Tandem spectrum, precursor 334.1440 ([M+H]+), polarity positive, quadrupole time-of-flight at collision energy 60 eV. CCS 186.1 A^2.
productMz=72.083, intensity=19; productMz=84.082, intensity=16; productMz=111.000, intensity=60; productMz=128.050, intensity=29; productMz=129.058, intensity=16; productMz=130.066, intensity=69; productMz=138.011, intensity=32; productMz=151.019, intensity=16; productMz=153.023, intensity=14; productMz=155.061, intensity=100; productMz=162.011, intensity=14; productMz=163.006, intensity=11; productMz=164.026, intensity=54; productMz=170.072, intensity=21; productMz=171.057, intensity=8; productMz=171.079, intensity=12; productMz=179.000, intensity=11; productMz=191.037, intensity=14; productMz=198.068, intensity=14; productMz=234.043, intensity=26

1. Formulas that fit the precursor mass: C13H20F5NO3 (+1.2 ppm), C11H17F2N7O3 (+1.9 ppm), C16H20ClN5O (+3.3 ppm), C8H21F2N7O3S (-8.2 ppm); 55 CHNOPSFCl formulas within 10 ppm
2. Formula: C16H20ClN5O
3. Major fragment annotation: 234.043 C11H9ClN3O+, 191.037 C10H8ClN2+, 111.000 C6H4Cl+, 84.082 C5H10N+, 72.083 C4H10N+
4. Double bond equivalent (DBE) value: 9
5. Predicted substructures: tertiary amine; urea; benzene ring; pyrazole; aryl chloride
6. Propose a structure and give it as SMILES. Cc1cn(-c2ccc(Cl)cc2)nc1NC(=O)N1CC(N(C)C)C1
